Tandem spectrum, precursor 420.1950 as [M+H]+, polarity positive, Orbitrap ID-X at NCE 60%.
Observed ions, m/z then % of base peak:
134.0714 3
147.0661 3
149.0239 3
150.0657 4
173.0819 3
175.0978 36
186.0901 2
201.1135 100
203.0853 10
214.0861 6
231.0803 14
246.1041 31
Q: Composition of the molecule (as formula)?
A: C22H22FN7O
Q: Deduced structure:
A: c1(N2CCN(c3nccn4nc(C)cc34)CC2)ncnc(-c2ccc(OC)cc2)c1F
